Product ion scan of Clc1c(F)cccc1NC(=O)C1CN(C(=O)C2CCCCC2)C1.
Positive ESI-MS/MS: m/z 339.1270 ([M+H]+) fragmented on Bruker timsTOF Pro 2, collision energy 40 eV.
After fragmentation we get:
# M/Z	Intensity
83.0860	1.00
146.0172	0.17
158.0166	0.16
162.0109	0.02
171.9985	0.04
182.0162	0.10
182.0231	0.03
200.0279	0.75
229.0540	0.09
Collision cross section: 268.6
